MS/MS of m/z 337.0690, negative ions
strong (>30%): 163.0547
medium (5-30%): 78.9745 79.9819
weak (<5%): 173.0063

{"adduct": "[M-H]-", "neutral_mass": "338.0759", "formula": "C15H18N2O3S2", "fragments": "163.0547 C5H11N2O2S-, 79.9819 H2NO2S-, 78.9745 HNO2S-", "smiles": "NS(=O)(=O)C1CCCN(C(=O)Cc2csc3ccccc23)C1", "instrument": "Bruker timsTOF Pro 2", "collision_energy": "40 eV", "ccs": "177.0"}
